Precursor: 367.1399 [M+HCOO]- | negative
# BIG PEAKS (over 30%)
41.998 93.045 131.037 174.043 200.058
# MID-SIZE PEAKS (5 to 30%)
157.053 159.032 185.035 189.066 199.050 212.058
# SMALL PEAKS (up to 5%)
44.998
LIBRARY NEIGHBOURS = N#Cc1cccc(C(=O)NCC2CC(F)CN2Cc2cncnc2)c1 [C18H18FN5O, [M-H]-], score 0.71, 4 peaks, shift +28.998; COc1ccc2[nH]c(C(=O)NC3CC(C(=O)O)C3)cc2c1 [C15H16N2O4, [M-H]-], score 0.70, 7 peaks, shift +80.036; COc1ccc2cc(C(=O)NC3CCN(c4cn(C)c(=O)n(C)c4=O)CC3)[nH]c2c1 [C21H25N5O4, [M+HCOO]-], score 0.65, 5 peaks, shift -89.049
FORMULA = C18H18N4O2
FRAGMENTS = 200.058 C11H8N2O2-, 199.050 C11H7N2O2-, 174.043 C9H6N2O2-, 93.045 C5H5N2-, 41.998 CNO-
SMILES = COc1ccc2cc(C(=O)NC3CN(c4ccccn4)C3)[nH]c2c1
INSTRUMENT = Orbitrap ID-X
COLLISION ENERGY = NCE 60%
